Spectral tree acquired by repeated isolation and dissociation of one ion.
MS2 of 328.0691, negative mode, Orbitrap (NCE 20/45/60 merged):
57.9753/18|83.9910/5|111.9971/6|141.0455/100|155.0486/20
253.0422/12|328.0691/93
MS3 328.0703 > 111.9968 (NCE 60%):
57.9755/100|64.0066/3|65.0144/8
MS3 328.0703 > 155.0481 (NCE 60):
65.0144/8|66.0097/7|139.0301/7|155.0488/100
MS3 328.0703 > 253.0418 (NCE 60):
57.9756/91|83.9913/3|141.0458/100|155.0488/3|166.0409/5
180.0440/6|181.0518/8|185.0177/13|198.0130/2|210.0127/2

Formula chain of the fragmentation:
C15H14N5S2- -(C3H7S)-> C12H7N5S-
1. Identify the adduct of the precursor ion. [M-H]-
2. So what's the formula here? C15H15N5S2
3. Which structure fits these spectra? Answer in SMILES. CCCSCc1nnc2sc(-c3cc4ccccc4[nH]3)nn12
